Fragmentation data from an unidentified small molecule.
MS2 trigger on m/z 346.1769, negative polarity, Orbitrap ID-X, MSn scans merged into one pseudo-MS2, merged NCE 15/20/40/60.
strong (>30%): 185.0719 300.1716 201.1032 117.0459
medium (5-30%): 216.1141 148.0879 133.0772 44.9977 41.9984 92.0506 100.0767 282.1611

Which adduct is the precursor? [M+HCOO]-. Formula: C17H23N3O2. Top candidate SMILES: CCCCC(=O)NN=C(C)c1cccc(NC(=O)C2CC2)c1.
